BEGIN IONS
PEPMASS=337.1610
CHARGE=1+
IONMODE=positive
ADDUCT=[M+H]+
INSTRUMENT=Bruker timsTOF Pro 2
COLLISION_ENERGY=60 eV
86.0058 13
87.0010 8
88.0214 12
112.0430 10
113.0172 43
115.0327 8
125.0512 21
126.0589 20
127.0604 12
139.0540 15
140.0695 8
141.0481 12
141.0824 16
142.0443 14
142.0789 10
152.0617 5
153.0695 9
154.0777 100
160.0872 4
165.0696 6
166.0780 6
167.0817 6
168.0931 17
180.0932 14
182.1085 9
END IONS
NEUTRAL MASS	336.1532
PRECURSOR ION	C15H22FN6S+
FRAGMENTS	168.0931 C8H11FN3+, 154.0777 C7H9FN3+, 126.0589 C6H7FN2+, 125.0512 C6H6FN2+, 113.0172 C4H5N2S+
FORMULA	C15H21FN6S
RDBE	8
GROUPS	aniline nitrogen; pyrimidine; aryl fluoride
SMILES	c1(F)c(CC)ncnc1N1CCCN(c2nc(CC)ns2)CC1
